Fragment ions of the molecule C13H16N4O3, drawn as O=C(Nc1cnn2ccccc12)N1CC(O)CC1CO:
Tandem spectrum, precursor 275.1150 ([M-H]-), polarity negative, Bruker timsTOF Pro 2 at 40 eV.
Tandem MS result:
{"peaks": [[158.0349, 11], [132.0568, 7], [116.0715, 100], [114.0558, 56], [112.0401, 4], [105.0463, 3], [103.0293, 4], [98.0614, 38], [96.0456, 24], [86.0613, 5], [86.0252, 30], [84.0464, 8], [84.0093, 9], [82.0305, 3], [80.0513, 14], [68.0514, 5]]}
Ion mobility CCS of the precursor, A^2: 163.9
